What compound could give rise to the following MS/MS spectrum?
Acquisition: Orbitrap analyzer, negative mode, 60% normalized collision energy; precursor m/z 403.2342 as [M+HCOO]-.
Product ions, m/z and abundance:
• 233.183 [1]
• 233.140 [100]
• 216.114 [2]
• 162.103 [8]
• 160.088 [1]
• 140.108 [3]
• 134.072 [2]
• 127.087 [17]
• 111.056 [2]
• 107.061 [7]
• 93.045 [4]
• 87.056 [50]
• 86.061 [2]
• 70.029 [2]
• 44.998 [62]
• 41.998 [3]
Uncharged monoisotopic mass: 358.2369. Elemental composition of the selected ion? C21H31N4O4-. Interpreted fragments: 233.140 C12H17N4O-; 162.103 C9H12N3-; 127.087 C6H11N2O-; 107.061 C6H7N2-; 87.056 C3H7N2O-. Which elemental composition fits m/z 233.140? C12H17N4O-. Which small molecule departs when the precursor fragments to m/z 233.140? C9H14O3. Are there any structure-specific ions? 41.998 = cyanate. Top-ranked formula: C20H30N4O2. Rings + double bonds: 8. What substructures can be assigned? amide; pyridine; pyrrolidine. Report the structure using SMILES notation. CC(NC(=O)CC1CCCCC1)C(=O)NC1CCN(c2ccccn2)C1.
